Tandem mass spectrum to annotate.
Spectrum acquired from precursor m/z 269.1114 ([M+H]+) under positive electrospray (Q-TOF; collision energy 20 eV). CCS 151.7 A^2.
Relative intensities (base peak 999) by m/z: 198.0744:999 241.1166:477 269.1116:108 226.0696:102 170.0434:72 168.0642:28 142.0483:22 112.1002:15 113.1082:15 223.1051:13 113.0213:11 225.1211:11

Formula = C10H15F3N2O3
Smiles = C1CCNC(=O)C(C)N1C(=O)COCC(F)(F)F
